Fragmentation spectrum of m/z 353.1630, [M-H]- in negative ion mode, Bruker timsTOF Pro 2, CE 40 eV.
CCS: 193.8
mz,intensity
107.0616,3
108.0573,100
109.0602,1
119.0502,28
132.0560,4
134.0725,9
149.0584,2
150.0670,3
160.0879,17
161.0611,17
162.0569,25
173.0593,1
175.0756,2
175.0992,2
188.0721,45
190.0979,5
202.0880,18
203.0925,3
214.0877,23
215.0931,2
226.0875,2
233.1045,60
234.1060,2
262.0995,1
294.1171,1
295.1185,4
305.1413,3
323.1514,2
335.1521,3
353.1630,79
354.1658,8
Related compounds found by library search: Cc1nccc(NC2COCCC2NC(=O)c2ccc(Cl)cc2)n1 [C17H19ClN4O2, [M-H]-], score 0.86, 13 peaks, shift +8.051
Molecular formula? C19H22N4O3
What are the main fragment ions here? 233.1045 C11H13N4O2-, 214.0877 C13H12NO2-, 202.0880 C12H12NO2-, 188.0721 C11H10NO2-, 162.0569 C9H8NO2-, 161.0611 C10H9O2-, 119.0502 C8H7O-, 108.0573 C5H6N3-
Title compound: N-[(3S,4S)-3-[(2-methylpyrimidin-4-yl)amino]oxan-4-yl]-1,3-dihydro-2-benzofuran-5-carboxamide
Propose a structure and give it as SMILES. Cc1nccc(NC2COCCC2NC(=O)c2ccc3c(c2)COC3)n1
